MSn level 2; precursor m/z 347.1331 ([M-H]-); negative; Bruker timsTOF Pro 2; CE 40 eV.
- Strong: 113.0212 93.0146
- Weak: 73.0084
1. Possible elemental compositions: C17H18F2N4O2 (+1.7 ppm), C16H22F2O6 (+5.5 ppm), C10H15F3N10O (+6.1 ppm), C9H26Cl2N8S (+7.3 ppm); 75 CHNOPSFCl formulas within 10 ppm
2. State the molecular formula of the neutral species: C17H18F2N4O2
3. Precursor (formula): C17H17F2N4O2-
4. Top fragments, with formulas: 113.0212 C6H3F2-, 93.0146 C6H2F-, 73.0084 C6H-
5. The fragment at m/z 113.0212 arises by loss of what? C11H14N4O2
6. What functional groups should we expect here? amide, lactam, benzene ring, pyrazole, aryl fluoride
7. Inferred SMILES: c1cnn(C)c1C1C(NC(=O)c2c(F)cccc2F)CCC(=O)N1C
